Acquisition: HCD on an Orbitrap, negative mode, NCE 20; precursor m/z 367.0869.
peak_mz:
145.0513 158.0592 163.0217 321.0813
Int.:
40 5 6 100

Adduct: [M+HCOO]-
Formula: C17H14N4OS
Neutral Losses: CH2O2 (formic acid from the adduct) to 321.0813
Groups: pyridine, furan, thiophene, pyrimidine
Smiles: c1coc(C(CNc2ncnc3ncccc23)c2ccsc2)c1
